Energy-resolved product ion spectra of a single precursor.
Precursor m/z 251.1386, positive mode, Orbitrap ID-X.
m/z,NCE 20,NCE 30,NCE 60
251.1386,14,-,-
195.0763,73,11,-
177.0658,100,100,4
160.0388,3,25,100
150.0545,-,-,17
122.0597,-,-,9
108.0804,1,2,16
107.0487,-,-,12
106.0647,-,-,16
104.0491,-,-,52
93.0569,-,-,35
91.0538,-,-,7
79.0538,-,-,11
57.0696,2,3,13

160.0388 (C9H6NO2+) becomes the base peak at high energy, while 177.0658 (C9H9N2O2+) holds that role at low energy.
What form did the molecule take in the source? [M+H]+. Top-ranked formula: C13H18N2O3. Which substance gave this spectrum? 3-[(tert-butylcarbamoyl)amino]-4-methylbenzoic acid. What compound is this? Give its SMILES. Cc1ccc(C(=O)O)cc1NC(=O)NC(C)(C)C.
